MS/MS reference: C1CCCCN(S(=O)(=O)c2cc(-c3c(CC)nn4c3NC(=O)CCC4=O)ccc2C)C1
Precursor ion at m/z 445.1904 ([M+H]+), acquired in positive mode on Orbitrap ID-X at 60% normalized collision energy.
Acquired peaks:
56.0491 = 10 | 57.0569 = 19 | 70.0647 = 43 | 98.0959 = 100 | 212.1179 = 21 | 236.1178 = 11 | 254.1283 = 26 | 282.1234 = 15
